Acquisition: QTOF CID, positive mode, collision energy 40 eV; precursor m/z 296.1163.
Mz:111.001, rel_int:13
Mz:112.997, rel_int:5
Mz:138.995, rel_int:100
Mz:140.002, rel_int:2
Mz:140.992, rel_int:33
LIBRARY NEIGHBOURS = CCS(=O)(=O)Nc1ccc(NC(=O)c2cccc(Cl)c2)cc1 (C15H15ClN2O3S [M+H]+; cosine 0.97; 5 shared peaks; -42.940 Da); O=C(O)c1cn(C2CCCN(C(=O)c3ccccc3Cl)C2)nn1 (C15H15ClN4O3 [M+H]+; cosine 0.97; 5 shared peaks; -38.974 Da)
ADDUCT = [M+H]+
NEUTRAL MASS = 295.1088
FORMULA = C14H18ClN3O2
FRAGMENTS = 138.995 C7H4ClO+, 111.001 C6H4Cl+
SMILES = CCNC(=O)N1CCN(C(=O)c2ccccc2Cl)CC1
